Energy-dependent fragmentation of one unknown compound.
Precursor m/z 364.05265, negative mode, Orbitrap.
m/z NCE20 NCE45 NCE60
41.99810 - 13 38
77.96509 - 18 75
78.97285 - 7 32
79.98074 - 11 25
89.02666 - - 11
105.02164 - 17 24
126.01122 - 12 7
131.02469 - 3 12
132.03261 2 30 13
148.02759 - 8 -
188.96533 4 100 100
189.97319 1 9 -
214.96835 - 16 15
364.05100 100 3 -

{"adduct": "[M-H]-", "fragments": "214.96835 C7H4ClN2O2S-; 131.02469 C7H3N2O-; 126.01122 C6H5ClN-; 89.02666 C6H3N-; 79.98074 H2NO2S-; 78.97285 HNO2S-; 77.96509 NO2S-; 41.99810 CNO-", "formula": "C16H16ClN3O3S", "name": "Indapamide", "smiles": "CC1Cc2ccccc2N1NC(=O)c1ccc(Cl)c(S(N)(=O)=O)c1"}
